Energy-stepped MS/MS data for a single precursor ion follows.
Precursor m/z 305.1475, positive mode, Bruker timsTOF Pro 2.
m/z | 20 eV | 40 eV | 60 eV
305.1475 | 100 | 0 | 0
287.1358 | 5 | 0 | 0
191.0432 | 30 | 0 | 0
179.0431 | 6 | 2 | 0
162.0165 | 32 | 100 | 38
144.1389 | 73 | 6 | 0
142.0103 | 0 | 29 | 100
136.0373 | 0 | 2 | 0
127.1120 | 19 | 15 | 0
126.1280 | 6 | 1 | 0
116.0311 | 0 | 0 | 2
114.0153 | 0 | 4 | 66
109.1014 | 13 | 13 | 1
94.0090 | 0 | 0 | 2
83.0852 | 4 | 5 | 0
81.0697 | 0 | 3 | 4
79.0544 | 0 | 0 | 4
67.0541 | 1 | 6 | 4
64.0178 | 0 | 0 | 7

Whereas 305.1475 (C14H20F3N2O2+) is the most intense fragment under gentle conditions, 142.0103 (C6H2F2NO+) prevails under harsh ones.
Which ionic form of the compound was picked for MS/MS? [M+H]+. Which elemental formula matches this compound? C14H19F3N2O2. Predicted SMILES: CCC1(CNC(=O)c2ccc(C(F)(F)F)[nH]2)CCOCC1. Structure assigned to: N-[(4-ethyloxan-4-yl)methyl]-5-(trifluoromethyl)-1H-pyrrole-2-carboxamide.
